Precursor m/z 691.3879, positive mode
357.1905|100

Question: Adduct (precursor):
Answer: [2M+Na]+
Question: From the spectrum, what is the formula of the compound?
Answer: C17H26N4O3
Question: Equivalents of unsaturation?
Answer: 7
Question: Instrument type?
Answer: Bruker timsTOF Pro 2
Question: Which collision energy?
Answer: 20 eV
Question: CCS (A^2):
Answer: 248.2
